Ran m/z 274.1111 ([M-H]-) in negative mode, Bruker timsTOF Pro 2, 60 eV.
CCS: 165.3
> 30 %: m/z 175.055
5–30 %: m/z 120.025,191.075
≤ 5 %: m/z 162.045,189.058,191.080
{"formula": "C13H14FN5O", "smiles": "O=C(NCc1nc(-c2ccc(F)cc2)n[nH]1)NC1CC1"}
